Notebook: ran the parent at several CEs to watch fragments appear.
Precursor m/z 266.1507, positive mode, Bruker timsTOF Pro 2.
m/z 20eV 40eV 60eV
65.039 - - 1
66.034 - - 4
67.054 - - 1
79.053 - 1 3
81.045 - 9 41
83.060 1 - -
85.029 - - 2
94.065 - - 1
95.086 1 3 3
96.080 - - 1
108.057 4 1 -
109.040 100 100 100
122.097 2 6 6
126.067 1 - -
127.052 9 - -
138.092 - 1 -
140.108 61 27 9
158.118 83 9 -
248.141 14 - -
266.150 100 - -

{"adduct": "[M+H]+", "fragments": "248.141 C13H18N3O2+, 158.118 C8H16NO2+, 140.108 C8H14NO+, 109.040 C5H5N2O+, 81.045 C4H5N2+", "formula": "C13H19N3O3", "smiles": "Cc1nc(C(=O)N2CCCCC2CCC(=O)O)c[nH]1", "name": "3-[1-(2-methyl-1H-imidazole-4-carbonyl)piperidin-2-yl]propanoic acid"}
